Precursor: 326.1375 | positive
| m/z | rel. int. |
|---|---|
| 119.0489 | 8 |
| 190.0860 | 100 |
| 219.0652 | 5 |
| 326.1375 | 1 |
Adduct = [M+H]+
Neutral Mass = 325.1314
Formula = C19H19NO4
Fragments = 219.0652 C12H11O4+, 190.0860 C11H12NO2+, 119.0489 C8H7O+
Rdbe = 11
Smiles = Cc1ccccc1NC(=O)CCC(=O)OCC(=O)c1ccccc1
Instrument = Orbitrap ID-X
Collision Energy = 15% (normalized)
